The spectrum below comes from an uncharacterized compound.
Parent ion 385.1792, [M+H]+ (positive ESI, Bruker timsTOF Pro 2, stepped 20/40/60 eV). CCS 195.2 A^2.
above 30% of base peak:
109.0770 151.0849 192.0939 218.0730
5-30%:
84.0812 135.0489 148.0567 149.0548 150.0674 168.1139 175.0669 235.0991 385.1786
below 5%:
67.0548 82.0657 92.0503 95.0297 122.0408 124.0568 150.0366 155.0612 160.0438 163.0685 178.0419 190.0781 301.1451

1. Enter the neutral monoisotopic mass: 384.1710
2. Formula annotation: C19H21FN6O2
3. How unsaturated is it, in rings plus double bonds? 12
4. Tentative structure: Cc1nc(C2(NC(=O)Nc3cc(C)n(-c4cccc(F)c4)n3)CCCC2)no1
